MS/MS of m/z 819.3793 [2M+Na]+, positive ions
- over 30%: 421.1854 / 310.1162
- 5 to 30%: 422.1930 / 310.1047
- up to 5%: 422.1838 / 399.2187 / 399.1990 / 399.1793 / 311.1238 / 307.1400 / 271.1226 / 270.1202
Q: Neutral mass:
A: 398.1954
Q: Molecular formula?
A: C21H26N4O4
Q: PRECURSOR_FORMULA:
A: C42H52N8NaO8+
Q: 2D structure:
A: Cc1nn(C(C)C)cc1C(=O)Nc1cccc(C(=O)N2CCCCC2C(=O)O)c1
Q: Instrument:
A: Bruker timsTOF Pro 2
Q: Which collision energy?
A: 20/40/60 eV combined
Q: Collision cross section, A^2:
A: 292.0
